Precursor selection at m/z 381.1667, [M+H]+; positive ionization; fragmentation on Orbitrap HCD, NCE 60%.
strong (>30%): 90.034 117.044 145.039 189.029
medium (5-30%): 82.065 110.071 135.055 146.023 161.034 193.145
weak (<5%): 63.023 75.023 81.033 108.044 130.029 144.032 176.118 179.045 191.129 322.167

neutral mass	380.1597
precursor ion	C19H21N6O3+
fragments	189.029 C9H5N2O3+, 145.039 C8H5N2O+, 90.034 C6H4N+
formula	C19H20N6O3
rdbe	13
groups	amide, benzene ring, piperidine
smiles	C1CCn2c1nnc2C1CCN(C(=O)c2cccc(-c3noc(=O)[nH]3)c2)CC1
